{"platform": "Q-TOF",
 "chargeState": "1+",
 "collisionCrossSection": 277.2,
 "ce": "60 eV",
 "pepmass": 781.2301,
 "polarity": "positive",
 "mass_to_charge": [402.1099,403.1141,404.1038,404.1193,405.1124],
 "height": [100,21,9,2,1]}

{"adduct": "[2M+Na]+", "formula": "C17H21N3O5S"}
